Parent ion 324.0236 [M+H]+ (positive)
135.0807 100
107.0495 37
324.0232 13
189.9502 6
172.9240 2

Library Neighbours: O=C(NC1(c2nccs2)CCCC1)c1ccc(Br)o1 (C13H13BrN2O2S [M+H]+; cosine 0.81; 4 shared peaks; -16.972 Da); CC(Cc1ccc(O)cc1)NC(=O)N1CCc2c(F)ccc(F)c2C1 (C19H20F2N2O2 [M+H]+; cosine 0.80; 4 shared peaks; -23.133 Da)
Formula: C14H14BrNO3
Fragments: 189.9502 C5H5BrNO2+, 135.0807 C9H11O+, 107.0495 C7H7O+
Diagnostic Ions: 107.0495 = hydroxybenzyl
Smiles: CC(Cc1ccc(O)cc1)NC(=O)c1coc(Br)c1
Instrument: Bruker timsTOF Pro 2
Collision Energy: 20 eV
Ccs: 164.0
